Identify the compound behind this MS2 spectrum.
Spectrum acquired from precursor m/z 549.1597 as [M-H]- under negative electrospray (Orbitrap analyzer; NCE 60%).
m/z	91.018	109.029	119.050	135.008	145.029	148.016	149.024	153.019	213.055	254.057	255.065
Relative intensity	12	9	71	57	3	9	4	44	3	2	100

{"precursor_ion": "C26H29O13-", "fragments": "255.065 C15H11O4-, 153.019 C7H5O4-, 135.008 C7H3O3-, 119.050 C8H7O-, 91.018 C6H3O-", "formula": "C26H30O13", "rdbe": "12", "name": "Licraside", "smiles": "O=C(C=Cc1ccc(O)cc1)c1ccc(OC2OC(CO)C(O)C(O)C2OC2OCC(O)(CO)C2O)cc1O"}
